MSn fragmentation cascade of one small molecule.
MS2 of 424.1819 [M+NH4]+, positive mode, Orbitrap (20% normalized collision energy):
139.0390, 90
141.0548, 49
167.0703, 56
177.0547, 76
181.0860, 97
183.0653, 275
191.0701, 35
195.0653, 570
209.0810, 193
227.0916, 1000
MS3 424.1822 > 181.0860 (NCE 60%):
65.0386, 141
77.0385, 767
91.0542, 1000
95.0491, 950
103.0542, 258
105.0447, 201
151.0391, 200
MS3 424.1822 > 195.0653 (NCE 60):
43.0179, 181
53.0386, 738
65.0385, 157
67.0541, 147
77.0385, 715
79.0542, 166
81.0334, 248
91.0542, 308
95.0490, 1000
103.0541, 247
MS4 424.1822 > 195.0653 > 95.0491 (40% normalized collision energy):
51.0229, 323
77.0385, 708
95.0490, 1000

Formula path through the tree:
C17H30NO11+ -(C7H17NO8)-> C10H13O3+
C17H30NO11+ -(C7H19NO7)-> C10H11O4+ -(C4H4O3)-> C6H7O+
Best-fit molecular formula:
C17H26O11
Compound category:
Organic oxygen compounds > Organooxygen compounds > Carbohydrates and carbohydrate conjugates
Structure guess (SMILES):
COC(=O)C1=COC(OC2OC(CO)C(O)C(O)C2O)C2C(C)OC(O)CC12
Compound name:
Morroniside
Literature-reported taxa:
Lonicera tatarica, Lonicera japonica, Cornus officinalis, Lonicera periclymenum and others
